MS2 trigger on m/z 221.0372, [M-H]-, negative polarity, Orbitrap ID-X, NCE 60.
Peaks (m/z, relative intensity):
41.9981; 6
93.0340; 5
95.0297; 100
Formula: C10H7FN2O3
Fragments: 95.0297 C6H4F-
Smiles: O=C(O)c1nn(-c2ccc(F)cc2)cc1O
